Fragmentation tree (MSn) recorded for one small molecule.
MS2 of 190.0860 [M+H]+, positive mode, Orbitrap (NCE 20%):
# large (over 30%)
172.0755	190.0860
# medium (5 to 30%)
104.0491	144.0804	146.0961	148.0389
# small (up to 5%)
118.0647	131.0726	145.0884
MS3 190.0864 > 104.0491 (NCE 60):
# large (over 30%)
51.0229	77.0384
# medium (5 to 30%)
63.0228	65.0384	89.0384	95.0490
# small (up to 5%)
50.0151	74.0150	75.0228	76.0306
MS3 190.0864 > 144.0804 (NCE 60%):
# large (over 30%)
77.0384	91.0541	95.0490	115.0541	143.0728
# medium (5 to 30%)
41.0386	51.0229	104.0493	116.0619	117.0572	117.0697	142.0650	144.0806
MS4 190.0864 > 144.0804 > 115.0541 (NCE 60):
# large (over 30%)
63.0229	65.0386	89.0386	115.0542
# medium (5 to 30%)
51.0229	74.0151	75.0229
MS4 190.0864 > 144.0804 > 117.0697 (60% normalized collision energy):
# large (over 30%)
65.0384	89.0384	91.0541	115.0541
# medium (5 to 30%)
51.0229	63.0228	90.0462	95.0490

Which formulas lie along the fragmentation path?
C11H12NO2+ -(C4H6O2)-> C7H6N+
C11H12NO2+ -(CH2O2)-> C10H10N+ -(CH3N)-> C9H7+
C11H12NO2+ -(CH2O2)-> C10H10N+ -(CHN)-> C9H9+
- Composition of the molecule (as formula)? C11H11NO2
- What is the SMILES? c1(C(=O)O)ccc(N2CC=CC2)cc1
